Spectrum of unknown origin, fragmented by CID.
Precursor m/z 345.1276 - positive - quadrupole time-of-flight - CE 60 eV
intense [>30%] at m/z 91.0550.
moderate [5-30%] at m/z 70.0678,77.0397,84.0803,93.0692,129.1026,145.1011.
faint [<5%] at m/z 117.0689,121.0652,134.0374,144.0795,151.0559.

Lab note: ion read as [M+H]+, so M = 345.1276 - 1.0073 = 344.1203 Da.
The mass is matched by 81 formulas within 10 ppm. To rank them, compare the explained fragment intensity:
C11H20N8OS2 +0.5 ppm, 96%
C15H21FN2O4S -0.8 ppm, 96%
C13H15F3N6O2 -1.6 ppm, 96%
C18H20N2O3S +2.5 ppm, 96%
C16H17FN6S -4.7 ppm, 96%
Both C18H20N2O3S and C11H20N8OS2 account for the product ions equally. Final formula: C18H20N2O3S (+2.5 ppm, RDBE 10).
Explaining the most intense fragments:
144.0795 C10H10N+, loss of C8H11NO3S
134.0374 C8H6O2+, loss of C10H15N2OS
121.0652 C8H9O+, loss of C10H12N2O2S
117.0689 C9H9+, loss of C9H12N2O3S
93.0692 C7H9+, loss of C11H12N2O3S
91.0550 C7H7+, loss of C11H14N2O3S; benzyl/tropylium
77.0397 C6H5+, loss of C12H16N2O3S; phenyl
Candidate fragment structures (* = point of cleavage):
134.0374 *C(=O)COc1ccc(*)cc1
121.0652 *Oc1ccc(C(*)C)cc1
77.0397 *c1ccc(*)cc1
Verdict: CC(NC(=O)c1cccs1)c1ccc(OCC(=O)NC2CC2)cc1 (formula C18H20N2O3S).
